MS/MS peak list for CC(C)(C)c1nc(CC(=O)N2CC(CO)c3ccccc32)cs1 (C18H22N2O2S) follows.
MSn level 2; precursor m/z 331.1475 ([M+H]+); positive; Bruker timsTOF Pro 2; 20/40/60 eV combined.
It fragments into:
331.148 100 C18H23N2O2S+
182.064 10 C9H12NOS+
154.069 63 C8H12NS+
150.092 14 C9H12NO+
132.081 37 C9H10N+
117.058 11 C8H7N+
98.006 28 C4H4NS+
70.996 5
Ion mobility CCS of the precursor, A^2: 182.6
